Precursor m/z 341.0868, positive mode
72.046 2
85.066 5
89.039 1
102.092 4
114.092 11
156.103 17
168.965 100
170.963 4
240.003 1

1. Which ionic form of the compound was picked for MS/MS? [M+H]+
2. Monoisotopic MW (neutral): 340.0786
3. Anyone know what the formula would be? C15H21BrN2O2
4. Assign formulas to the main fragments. 168.965 C7H6Br+; 156.103 C8H14NO2+; 114.092 C6H12NO+
5. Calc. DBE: 6
6. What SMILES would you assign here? CC(C)(C)C(=O)NCCC(=O)NCc1ccc(Br)cc1
7. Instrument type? Bruker timsTOF Pro 2
8. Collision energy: 40 eV
9. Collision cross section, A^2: 182.2
